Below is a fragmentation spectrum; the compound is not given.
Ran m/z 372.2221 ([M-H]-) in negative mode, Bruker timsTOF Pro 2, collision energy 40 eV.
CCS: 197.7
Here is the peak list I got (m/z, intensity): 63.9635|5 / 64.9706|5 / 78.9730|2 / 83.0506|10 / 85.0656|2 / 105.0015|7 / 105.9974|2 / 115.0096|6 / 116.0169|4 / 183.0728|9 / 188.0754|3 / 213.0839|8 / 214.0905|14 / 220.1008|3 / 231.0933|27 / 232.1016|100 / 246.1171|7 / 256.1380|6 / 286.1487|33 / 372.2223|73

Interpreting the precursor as [M-H]- gives M = 372.2221 + 1.0073, i.e. 373.2294 Da.
Accurate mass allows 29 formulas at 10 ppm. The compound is C19H35NO4S (+1.9 ppm, 3 rings plus double bonds).
Working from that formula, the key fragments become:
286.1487 C14H24NO3S-, loss of C5H10O
232.1016 C10H18NO3S-, loss of C9H16O
231.0933 C10H17NO3S-, loss of C9H17O
214.0905 C10H16NO2S-, loss of C9H18O2
83.0506 C5H7O-, loss of C14H27NO3S
Which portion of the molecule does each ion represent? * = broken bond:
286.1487 *CC(C)CS(=O)(=O)NC1CCOC2(CCCCC2)C1
232.1016 *S(=O)(=O)NC1CCOC2(CCCCC2)C1
231.0933 *S(=O)(=O)NC1CCOC2(CCCCC2)C1
83.0506 *OC1CCCC1
Our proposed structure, CC(COC1CCCC1)CS(=O)(=O)NC1CCOC2(CCCCC2)C1, matches the formula C19H35NO4S.
